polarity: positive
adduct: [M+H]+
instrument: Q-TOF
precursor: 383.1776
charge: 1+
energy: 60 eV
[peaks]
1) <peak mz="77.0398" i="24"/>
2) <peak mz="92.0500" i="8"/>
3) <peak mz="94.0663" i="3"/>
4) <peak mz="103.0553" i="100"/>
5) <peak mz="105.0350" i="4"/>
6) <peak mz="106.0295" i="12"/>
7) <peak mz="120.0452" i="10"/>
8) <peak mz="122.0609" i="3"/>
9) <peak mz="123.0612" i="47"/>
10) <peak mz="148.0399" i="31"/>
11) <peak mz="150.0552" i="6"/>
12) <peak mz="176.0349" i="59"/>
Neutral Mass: 382.1693
Precursor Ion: C22H24FN2O3+
Fragments: 176.0349 C9H6NO3+; 150.0552 C8H8NO2+; 123.0612 C8H8F+; 92.0500 C6H6N+
Formula: C22H23FN2O3
Smiles: O=C1COc2cc(C(=O)N(CCc3ccc(F)cc3)C3CCCC3)ccc2N1
